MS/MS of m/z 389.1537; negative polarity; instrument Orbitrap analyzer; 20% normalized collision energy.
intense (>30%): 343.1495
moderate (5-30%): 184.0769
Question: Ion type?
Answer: [M+HCOO]-
Question: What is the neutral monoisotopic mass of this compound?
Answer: 344.1558
Question: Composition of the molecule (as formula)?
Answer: C19H24N2O2S
Question: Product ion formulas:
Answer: 343.1495 C19H23N2O2S-, 184.0769 C12H10NO-
Question: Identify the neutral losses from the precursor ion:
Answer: CH2O2 (formic acid from the adduct) to 343.1495
Question: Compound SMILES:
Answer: CC(C)OCCCNC(=S)Nc1ccc(Oc2ccccc2)cc1
